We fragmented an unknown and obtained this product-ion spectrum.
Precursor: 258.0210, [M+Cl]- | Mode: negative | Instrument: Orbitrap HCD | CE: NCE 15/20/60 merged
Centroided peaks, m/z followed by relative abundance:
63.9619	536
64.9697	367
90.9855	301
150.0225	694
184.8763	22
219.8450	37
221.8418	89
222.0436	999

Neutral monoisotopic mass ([M+Cl]-): 258.0210 - 34.9694 = 223.0516 Da
7 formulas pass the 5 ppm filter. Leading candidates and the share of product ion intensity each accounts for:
C5H7F2N5O3 -0.4 ppm, 33%
C7H13NO5S +0.7 ppm, 95%
C9H10N3O2P +2.4 ppm, 56%
C8H6FN5O2 +4.7 ppm, 56%
No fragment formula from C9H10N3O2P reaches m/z 63.9619, yet C7H13NO5S explains it as O2S-.
The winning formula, C7H13NO5S, shows a +0.7 ppm deviation and RDBE 2.
Diagnostic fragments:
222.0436 C7H12NO5S-, loss of hydrogen chloride (ClH)
150.0225 C4H8NO3S-, loss of C3H5ClO2
90.9855 C2H3O2S-, loss of C5H10ClNO3
64.9697 HO2S-, loss of C7H12ClNO3
63.9619 O2S-, loss of C7H13ClNO3
Substructure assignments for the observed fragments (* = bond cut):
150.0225 *S(=O)(=O)N1CCOCC1
90.9855 *CCS(*)(=O)=O
Formula C7H13NO5S - structure O=C(O)CCS(=O)(=O)N1CCOCC1.
